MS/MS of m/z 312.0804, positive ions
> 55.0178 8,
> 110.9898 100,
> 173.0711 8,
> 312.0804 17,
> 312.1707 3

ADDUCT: [M+H]+
FORMULA: C16H13N3O2S
SMILES: C(=O)(c1cccs1)N1CC(c2nc(-c3ccccc3)no2)C1
INSTRUMENT: Orbitrap ID-X
COLLISION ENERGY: NCE 20
